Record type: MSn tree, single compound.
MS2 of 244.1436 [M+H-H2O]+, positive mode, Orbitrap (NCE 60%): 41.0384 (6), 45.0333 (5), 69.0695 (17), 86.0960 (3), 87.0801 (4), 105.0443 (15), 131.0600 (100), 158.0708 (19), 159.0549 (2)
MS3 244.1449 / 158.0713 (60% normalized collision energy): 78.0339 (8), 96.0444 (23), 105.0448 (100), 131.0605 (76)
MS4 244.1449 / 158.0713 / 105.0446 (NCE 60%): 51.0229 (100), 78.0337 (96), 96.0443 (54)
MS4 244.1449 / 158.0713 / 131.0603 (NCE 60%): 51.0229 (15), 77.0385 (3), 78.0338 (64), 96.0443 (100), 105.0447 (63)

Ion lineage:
C14H18N3O+, minus C5H10O gives C9H8N3+, minus C3H3N gives C6H5N2+
C14H18N3O+, minus C5H10O gives C9H8N3+, minus CHN gives C8H7N2+
1. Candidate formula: C14H19N3O2
2. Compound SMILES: CC(O)C(C)(C)NC(=O)Cc1cn2ccccc2n1
